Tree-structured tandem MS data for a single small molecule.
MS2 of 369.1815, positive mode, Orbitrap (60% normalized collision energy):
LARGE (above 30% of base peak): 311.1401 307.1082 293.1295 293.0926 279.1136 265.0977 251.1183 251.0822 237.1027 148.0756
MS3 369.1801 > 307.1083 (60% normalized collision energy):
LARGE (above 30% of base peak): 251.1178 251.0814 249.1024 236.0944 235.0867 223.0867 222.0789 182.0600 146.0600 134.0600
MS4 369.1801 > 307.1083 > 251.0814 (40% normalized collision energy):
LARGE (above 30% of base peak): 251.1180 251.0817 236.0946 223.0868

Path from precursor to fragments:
C21H25N2O4+ -(C3H10O)-> C18H15N2O3+ -(C3H4O)-> C15H11N2O2+
ADDUCT	[M+H]+
FORMULA	C21H24N2O4
SMILES	CCOc1ccc(-c2cn(C)nc2-c2cc(OC)c(OC)c(OC)c2)cc1
NAME	Tubulin inhibitor 1
